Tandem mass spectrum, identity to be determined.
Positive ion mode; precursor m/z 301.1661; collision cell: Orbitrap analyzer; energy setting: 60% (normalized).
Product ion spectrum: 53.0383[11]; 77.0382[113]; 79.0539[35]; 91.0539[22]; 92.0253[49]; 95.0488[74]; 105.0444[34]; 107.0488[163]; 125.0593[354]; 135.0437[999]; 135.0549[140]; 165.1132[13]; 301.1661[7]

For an [M+H]+ ion, the uncharged species has mass 301.1661 - 1.0073 = 300.1588 Da.
5 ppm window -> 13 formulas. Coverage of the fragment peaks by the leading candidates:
C16H20N4O2 +0.7 ppm, 100%
C13H21FN4O3 -3.1 ppm, 100%
C14H25N2O3P -4.8 ppm, 99%
Equal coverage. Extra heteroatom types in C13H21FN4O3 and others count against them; C16H20N4O2 stands (+0.7 ppm, RDBE 9).
Candidate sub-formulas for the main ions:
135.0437 C8H7O2+, loss of C8H14N4; methylenedioxybenzyl or methoxybenzoyl
107.0488 C7H7O+, loss of C9H14N4O
105.0444 C6H5N2+, loss of C10H16N2O2
95.0488 C6H7O+, loss of C10H14N4O
79.0539 C6H7+, loss of C10H14N4O2
77.0382 C6H5+, loss of C10H16N4O2; phenyl
Which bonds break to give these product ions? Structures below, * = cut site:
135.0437 *C(=O)c1cccc(OC)c1
107.0488 *c1cccc(OC)c1
95.0488 *Oc1cccc(*)c1
79.0539 *c1cccc(*)c1
Name: 7-(3-METHOXYBENZOYL)-3-(PROPAN-2-YL)-5H,6H,7H,8H-[1,2,4]TRIAZOLO[4,3-A]PYRAZINE; Formula: C16H20N4O2; SMILES: CC(C)c1nnc2n1CCN(C(=O)c1cccc(OC)c1)C2
